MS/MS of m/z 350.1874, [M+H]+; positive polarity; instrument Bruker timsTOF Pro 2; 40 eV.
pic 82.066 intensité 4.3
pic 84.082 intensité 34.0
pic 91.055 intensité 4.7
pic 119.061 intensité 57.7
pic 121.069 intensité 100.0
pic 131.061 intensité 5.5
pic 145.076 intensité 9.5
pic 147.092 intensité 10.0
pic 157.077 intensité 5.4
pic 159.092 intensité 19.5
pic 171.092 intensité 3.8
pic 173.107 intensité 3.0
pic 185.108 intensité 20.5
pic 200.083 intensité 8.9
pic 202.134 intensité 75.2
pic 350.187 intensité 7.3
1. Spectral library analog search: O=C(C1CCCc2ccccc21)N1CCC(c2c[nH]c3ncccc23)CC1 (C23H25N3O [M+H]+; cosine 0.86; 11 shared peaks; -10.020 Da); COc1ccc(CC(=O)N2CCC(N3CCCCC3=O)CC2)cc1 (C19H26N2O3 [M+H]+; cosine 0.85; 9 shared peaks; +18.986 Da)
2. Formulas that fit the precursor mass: C18H24FN3O3 (-0.1 ppm), C21H23N3O2 (+3.1 ppm), C16H23F4N3O (+6.9 ppm), C15H28ClN3O4 (+9.4 ppm), C15H28FN3O3S (-9.8 ppm); 38 CHNOPSFCl formulas within 10 ppm
3. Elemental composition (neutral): C21H23N3O2
4. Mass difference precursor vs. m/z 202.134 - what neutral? C9H8O2
5. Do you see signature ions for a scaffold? 91.055 = benzyl/tropylium, 84.082 = tetrahydropyridinium (piperidine type)
6. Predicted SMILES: COc1cccc(CC(=O)N2CCC(c3c[nH]c4ncccc34)CC2)c1
7. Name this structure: 2-(3-methoxyphenyl)-1-(4-{1H-pyrrolo[2,3-b]pyridin-3-yl}piperidin-1-yl)ethan-1-one
